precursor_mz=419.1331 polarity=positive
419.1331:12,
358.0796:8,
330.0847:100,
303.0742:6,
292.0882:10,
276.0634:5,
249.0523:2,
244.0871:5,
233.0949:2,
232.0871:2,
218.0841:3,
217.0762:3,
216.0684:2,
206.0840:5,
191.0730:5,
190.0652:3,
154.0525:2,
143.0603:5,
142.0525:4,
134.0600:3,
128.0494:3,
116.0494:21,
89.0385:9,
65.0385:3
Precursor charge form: [M+H]+
Which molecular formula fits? C20H17F3N4O3
Assigned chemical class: Diazines / Pyrimidines and pyrimidine derivatives
Assigned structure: O=C(NCCO)c1cccc(-c2cc(Nc3ccc(OC(F)(F)F)cc3)ncn2)c1
Proper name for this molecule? GNF-5
Which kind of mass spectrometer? Orbitrap ID-X, MSn scans merged into one pseudo-MS2
Energy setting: merged NCE 20/40/45/60
